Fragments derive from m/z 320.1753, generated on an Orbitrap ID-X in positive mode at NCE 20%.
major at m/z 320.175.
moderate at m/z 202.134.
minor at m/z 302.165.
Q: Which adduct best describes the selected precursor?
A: [M+H]+
Q: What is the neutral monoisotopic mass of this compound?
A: 319.1685
Q: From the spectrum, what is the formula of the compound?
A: C20H21N3O
Q: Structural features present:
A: amide; benzene ring; piperidine; imidazole
Q: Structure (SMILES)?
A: O=C(Cc1ccccc1)N1CCC(c2nc3ccccc3[nH]2)CC1
